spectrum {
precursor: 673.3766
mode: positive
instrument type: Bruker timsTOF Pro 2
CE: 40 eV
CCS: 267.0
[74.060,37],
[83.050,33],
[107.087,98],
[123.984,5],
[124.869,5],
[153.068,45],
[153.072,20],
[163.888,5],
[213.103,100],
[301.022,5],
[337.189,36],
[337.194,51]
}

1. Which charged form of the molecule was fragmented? [2M+H]+
2. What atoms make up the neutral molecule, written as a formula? C18H25FN2O3
3. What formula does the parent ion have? C36H51F2N4O6+
4. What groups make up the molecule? methoxy; urea; benzene ring; aryl fluoride
5. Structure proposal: COc1cc(C(C)NC(=O)NC2CCOC(C3CC3)C2)ccc1F
